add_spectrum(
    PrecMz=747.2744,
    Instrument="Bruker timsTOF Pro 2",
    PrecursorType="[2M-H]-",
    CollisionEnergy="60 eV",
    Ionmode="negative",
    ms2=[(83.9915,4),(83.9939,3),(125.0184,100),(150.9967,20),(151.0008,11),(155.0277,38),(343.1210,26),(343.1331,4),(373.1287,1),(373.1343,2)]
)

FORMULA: C18H22N4O3S
SMILES: CN(C)C(=O)c1cccc(CCNC(=O)Nc2nc3c(s2)COCC3)c1
NAME: N,N-dimethyl-3-{2-[({4H,6H,7H-pyrano[4,3-d][1,3]thiazol-2-yl}carbamoyl)amino]ethyl}benzamide
